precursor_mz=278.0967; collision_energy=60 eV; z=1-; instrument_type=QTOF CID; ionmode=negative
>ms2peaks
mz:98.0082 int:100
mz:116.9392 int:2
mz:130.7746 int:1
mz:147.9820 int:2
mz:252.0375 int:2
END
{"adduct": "[M-H]-", "formula": "C13H17N3O2S", "smiles": "CCC(NC(=O)c1cnc(C)s1)c1c(C)noc1C"}
